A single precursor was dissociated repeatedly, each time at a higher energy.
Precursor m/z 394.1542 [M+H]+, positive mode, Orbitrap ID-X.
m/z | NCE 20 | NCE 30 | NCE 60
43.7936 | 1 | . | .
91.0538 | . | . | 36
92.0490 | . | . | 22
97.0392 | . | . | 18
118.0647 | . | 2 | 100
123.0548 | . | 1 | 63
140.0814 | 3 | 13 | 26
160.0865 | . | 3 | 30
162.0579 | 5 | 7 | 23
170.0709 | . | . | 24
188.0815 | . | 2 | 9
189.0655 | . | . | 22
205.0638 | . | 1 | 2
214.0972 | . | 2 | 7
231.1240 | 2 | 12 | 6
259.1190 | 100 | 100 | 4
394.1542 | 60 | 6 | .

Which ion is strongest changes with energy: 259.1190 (C13H15N4O2+) at the low end, 118.0647 (C8H8N+) at the high end.
Suggest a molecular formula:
C17H23N5O4S
Structural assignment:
CC1N=C(C(=O)NCCN2CCS(=O)(=O)CC2)NN(c2ccccc2)C1=O
